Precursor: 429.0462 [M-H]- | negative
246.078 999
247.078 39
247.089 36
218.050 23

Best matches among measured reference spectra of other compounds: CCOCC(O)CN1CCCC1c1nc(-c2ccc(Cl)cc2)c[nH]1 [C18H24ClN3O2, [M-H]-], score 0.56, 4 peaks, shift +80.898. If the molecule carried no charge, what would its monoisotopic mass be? 430.0528. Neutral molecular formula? C20H19BrN2O4. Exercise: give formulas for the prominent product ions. 246.078 C13H12NO4-. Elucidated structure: O(C)C(=O)c1ccc(CNC(=O)C2CC(=O)N(c3ccc(Br)cc3)C2)cc1. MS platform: Bruker timsTOF Pro 2. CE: 20 eV. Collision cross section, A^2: 205.1.
